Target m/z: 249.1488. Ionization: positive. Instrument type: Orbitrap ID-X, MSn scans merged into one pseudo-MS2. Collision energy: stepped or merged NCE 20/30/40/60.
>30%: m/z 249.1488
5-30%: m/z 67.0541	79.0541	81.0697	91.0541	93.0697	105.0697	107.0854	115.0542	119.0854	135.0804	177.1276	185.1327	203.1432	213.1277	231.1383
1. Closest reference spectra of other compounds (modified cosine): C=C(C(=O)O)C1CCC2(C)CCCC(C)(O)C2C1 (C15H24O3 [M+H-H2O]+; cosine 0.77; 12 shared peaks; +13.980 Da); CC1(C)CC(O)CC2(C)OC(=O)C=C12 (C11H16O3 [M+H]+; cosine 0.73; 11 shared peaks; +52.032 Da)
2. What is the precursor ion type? [M+H]+
3. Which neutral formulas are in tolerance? C15H20O3 (+1.1 ppm), C8H20N6OS (-1.6 ppm), C10H21ClN4O (+4.6 ppm); 5 CHNOPSFCl formulas within 5 ppm
4. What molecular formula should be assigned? C15H20O3
5. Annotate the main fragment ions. 231.1383 C15H19O2+; 91.0541 C7H7+; 81.0697 C6H9+
6. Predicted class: Prenol lipids / Sesquiterpenoids
7. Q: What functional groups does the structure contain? carboxylic acid; ketone
8. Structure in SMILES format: C1CC(C(=C)C(=O)O)CC2=C(C)C(=O)CC2C1C
9. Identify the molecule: Rupestonic acid
10. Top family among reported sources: Asteraceae
